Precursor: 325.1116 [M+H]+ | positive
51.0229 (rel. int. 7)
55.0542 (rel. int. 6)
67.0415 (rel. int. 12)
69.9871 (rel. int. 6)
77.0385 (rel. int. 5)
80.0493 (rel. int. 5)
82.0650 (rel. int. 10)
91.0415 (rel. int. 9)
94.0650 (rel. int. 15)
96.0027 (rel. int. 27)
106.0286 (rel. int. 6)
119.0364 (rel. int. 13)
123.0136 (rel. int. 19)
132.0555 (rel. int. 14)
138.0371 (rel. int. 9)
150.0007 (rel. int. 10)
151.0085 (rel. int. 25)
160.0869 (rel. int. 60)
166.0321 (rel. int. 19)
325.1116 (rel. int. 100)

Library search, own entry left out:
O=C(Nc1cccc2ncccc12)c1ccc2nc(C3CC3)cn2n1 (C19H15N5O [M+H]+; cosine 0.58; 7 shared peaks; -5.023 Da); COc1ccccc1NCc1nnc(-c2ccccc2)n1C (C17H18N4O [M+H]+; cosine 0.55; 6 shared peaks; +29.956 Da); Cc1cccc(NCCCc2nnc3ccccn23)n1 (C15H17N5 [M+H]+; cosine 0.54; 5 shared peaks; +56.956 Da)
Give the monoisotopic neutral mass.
324.1045
Elemental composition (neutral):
C17H16N4OS
Precursor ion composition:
C17H17N4OS+
Please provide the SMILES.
n1c(C(=O)Nc2ccccc2SC)ccc2nc(C3CC3)cn12
What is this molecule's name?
2-cyclopropyl-N-[2-(methylsulfanyl)phenyl]imidazo[1,2-b]pyridazine-6-carboxamide
Instrument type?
Orbitrap ID-X, MSn scans merged into one pseudo-MS2
Which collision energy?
NCE 20/40/45/60 merged
